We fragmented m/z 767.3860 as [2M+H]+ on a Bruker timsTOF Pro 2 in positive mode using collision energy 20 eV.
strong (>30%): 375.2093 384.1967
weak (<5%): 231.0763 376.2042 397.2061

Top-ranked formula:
C18H29N3O4S
SMILES:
CC1CCCC(NC(=O)NCCOc2ccc(NS(C)(=O)=O)cc2)CC1
Name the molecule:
3-[2-(4-methanesulfonamidophenoxy)ethyl]-1-(4-methylcycloheptyl)urea
